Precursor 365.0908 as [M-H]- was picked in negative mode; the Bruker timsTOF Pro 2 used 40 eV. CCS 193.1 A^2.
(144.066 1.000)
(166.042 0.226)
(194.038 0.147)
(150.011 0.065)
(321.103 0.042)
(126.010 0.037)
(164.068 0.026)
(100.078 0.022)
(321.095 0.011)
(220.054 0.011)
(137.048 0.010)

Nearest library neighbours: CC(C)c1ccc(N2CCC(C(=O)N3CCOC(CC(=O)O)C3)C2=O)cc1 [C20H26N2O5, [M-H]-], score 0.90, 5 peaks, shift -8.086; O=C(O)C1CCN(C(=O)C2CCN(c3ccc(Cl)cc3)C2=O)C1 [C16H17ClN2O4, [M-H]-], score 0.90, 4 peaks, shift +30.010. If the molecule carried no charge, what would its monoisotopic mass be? 366.0982. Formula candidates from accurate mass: C17H19ClN2O5 (-0.5 ppm), C15H15FN4O6 (+1.4 ppm), C20H21Cl2FO (+7.5 ppm), C11H16F6N4OS (+8.7 ppm); 139 CHNOPSFCl formulas within 10 ppm. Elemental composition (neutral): C17H19ClN2O5. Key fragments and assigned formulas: 194.038 C10H9ClNO-; 166.042 C9H9ClN-; 144.066 C6H10NO3-. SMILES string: O=C(O)CC1CN(C(=O)C2CCN(c3ccc(Cl)cc3)C2=O)CCO1.
